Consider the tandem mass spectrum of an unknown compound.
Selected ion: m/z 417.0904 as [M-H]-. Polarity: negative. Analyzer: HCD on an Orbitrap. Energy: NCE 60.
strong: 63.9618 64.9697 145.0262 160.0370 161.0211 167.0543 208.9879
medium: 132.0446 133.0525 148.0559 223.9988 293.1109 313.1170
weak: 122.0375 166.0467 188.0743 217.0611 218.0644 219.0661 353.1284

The [M-H]- assignment implies a neutral mass of 417.0904 + 1.0073 = 418.0977 Da.
Of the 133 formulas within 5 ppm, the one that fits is C18H21F3N2O2S2 (-4.7 ppm, RDBE 8).
Fragment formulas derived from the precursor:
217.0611 C9H11F2N2S-, loss of C9H9FO2S
145.0262 C7H4F3-, loss of C11H16N2O2S2
64.9697 HO2S-, loss of C18H19F3N2S
63.9618 O2S-, loss of C18H20F3N2S
These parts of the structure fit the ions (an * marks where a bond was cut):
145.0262 *c1ccc(C(F)(F)F)cc1
Structure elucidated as O=S(=O)(NCCN1CCC(c2cccs2)CC1)c1ccc(C(F)(F)F)cc1; its formula is C18H21F3N2O2S2.
